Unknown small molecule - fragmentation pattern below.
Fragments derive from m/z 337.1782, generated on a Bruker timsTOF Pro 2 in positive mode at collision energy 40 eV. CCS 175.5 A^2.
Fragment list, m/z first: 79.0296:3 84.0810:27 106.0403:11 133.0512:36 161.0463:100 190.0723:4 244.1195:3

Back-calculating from [M+H]+, 337.1782 - 1.0073 yields a neutral mass of 336.1709 Da.
We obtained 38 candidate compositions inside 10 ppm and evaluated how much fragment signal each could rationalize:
C15H21FN6O2 -0.2 ppm, 100%
C18H20N6O +3.2 ppm, 100%
C17H24N2O5 +7.1 ppm, 100%
C18H20N6O or C17H24N2O5? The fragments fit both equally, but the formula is C18H20N6O (+3.2 ppm, RDBE 12).
Key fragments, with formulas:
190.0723 C8H8N5O+, loss of C10H13N
161.0463 C7H5N4O+, loss of C11H16N2
133.0512 C6H5N4+, loss of C12H16N2O
84.0810 C5H10N+, loss of C13H11N5O; tetrahydropyridinium (piperidine type)
Assign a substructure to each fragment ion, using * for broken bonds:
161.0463 *C(=O)Cc1nc2ncccn2n1
133.0512 *Cc1nc2ncccn2n1
84.0810 *C1CCN(*)CC1
We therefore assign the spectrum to O=C(Cc1nc2ncccn2n1)N1CCC(Nc2ccccc2)CC1, a compound of formula C18H20N6O.
Isomeric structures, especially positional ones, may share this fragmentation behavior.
